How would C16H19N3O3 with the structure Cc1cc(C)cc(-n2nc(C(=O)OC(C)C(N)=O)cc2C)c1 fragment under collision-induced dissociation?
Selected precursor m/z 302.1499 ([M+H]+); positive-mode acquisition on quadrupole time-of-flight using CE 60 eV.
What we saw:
77.0389: 7 [C6H5+], 79.0544: 5, 91.0549: 9 [C7H7+], 103.0549: 4 [C8H7+], 105.0706: 6 [C8H9+], 115.0551: 16, 117.0707: 6, 129.0578: 5, 130.0655: 4, 142.0658: 6, 143.0736: 12, 144.0809: 10, 155.0613: 31, 168.0688: 5 [C11H8N2+], 169.0770: 100 [C11H9N2+], 213.1027: 10 [C13H13N2O+]
